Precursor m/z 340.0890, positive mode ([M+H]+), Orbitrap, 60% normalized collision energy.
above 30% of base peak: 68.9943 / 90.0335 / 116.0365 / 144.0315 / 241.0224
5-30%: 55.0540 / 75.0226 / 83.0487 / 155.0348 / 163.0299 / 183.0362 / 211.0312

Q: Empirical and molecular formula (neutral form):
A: C15H12F3N3O3
Q: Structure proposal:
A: C(=O)(c1cccc(-c2noc(C(F)(F)F)n2)c1)N1C2COCC1C2
Q: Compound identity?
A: 6-{3-[5-(trifluoromethyl)-1,2,4-oxadiazol-3-yl]benzoyl}-3-oxa-6-azabicyclo[3.1.1]heptane
